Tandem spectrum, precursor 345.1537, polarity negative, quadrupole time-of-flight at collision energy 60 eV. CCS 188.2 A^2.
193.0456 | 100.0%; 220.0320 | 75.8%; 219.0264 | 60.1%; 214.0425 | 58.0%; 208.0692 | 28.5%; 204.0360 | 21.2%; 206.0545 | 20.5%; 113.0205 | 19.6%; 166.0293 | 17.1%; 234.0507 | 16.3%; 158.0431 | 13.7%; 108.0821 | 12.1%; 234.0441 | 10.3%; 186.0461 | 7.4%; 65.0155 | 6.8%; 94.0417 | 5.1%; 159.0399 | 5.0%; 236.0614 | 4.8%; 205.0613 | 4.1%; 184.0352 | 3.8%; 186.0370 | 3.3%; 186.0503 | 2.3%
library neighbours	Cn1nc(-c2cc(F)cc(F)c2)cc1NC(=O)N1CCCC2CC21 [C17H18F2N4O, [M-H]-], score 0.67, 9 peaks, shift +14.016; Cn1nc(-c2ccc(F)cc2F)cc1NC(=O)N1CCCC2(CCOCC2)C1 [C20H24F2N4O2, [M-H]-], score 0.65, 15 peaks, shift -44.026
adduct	[M-H]-
formula	C18H20F2N4O
smiles	Cn1nc(-c2ccc(F)cc2F)cc1NC(=O)N1CCCC2(CC2)C1
